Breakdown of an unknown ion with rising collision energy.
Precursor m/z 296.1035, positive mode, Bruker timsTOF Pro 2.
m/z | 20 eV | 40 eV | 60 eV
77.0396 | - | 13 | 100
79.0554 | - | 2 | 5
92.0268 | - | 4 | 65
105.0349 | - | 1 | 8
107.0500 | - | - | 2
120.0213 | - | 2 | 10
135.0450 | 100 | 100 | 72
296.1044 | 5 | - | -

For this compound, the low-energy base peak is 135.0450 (C8H7O2+) and the high-energy base peak is 77.0396 (C6H5+).
ADDUCT: [M+H]+
FRAGMENTS: 135.0450 C8H7O2+; 77.0396 C6H5+
FORMULA: C16H13N3O3
SMILES: COc1ccccc1C(=O)Nc1nonc1-c1ccccc1
